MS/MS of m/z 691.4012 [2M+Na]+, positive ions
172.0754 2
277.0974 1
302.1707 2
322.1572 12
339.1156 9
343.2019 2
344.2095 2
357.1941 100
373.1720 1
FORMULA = C19H27FN2O2
PRECURSOR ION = C38H54F2N4NaO4+
SMILES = CN(CC1CCOC1)C(=O)NC(c1ccccc1F)C1CCCC1
NAME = 1-[cyclopentyl(2-fluorophenyl)methyl]-3-methyl-3-[(oxolan-3-yl)methyl]urea
INSTRUMENT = Bruker timsTOF Pro 2
COLLISION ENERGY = 20/40/60 eV combined
CCS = 258.6
